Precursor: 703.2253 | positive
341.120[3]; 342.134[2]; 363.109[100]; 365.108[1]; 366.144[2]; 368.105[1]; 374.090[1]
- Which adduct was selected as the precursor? [2M+Na]+
- So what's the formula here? C17H16N4O4
- Which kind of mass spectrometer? Bruker timsTOF Pro 2
- Collision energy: 40 eV
- Collision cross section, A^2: 244.3
